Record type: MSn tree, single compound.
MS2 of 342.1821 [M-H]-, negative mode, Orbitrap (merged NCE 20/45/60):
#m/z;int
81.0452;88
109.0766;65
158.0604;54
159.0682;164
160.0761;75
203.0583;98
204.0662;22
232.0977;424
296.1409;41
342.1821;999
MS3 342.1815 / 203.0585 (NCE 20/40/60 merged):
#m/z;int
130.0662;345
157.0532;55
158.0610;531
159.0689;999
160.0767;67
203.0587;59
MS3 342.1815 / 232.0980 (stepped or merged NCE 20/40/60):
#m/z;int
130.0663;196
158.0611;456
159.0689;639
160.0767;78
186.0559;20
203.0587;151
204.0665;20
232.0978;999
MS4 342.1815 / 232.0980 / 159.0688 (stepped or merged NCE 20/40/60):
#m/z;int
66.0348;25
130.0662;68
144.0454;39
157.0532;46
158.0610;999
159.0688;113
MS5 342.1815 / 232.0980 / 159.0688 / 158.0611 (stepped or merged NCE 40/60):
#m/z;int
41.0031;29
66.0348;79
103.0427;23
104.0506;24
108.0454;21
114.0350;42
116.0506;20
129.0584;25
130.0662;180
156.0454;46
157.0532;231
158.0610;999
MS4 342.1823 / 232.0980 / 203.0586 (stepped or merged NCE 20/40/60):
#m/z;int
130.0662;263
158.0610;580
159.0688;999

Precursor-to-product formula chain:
C19H24N3O3-, minus C8H15N2 gives C11H9NO3-
C19H24N3O3-, minus C6H10N2 gives C13H14NO3-, minus C3H5O2 gives C10H9NO-, minus H gives C10H8NO-
C19H24N3O3-, minus C6H10N2 gives C13H14NO3-, minus C2H5 gives C11H9NO3-
1. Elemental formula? C19H25N3O3
2. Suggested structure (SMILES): CCOC(=O)C1=C(C)NC2=C(C(=O)CCC2)C1c1cnn(CC)c1C
